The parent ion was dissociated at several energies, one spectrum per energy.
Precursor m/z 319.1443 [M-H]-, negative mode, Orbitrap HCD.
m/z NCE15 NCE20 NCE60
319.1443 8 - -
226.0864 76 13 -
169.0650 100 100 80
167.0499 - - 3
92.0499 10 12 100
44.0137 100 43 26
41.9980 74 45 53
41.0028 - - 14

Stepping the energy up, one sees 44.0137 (CH2NO-) lose its lead to 92.0499 (C6H6N-).
Elemental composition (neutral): C20H20N2O2
Annotation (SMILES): O=C(NCCC(O)c1cccc2ccccc12)Nc1ccccc1
